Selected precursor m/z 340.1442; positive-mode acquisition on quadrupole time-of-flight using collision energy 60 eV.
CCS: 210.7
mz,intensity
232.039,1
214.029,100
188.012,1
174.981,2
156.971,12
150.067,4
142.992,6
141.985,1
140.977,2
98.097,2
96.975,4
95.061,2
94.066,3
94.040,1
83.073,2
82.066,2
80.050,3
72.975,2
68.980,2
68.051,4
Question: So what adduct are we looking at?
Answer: [M+H]+
Question: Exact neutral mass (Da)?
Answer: 339.1365
Question: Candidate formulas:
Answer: C14H21N5O3S (+1.2 ppm), C9H19F2N9OS (-9.5 ppm), C11H22ClF4N3O2 (+9.6 ppm); 49 CHNOPSFCl formulas within 10 ppm
Question: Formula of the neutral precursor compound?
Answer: C14H21N5O3S
Question: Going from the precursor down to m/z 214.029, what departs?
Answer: C7H14N2
Question: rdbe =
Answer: 7
Question: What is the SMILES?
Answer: CN(C)C1C2CN(C(=O)c3cc4n(n3)CCN(C)S4(=O)=O)CC21
